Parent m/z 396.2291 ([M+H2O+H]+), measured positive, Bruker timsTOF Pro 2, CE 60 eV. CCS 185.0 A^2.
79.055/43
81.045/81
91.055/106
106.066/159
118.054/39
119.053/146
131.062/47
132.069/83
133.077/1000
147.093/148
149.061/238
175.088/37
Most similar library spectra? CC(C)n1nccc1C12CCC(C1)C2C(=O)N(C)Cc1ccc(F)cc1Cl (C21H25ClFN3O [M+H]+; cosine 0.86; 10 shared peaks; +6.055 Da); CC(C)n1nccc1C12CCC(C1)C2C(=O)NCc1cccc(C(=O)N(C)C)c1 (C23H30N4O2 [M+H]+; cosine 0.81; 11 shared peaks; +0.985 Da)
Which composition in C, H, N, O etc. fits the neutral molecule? C23H27N3O2
Does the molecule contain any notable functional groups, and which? amide, tertiary amine, benzene ring, pyrrolidine
Proposed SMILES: NC(=O)C1CCCN1Cc1cccc(NC(=O)c2ccc(C3CCC3)cc2)c1
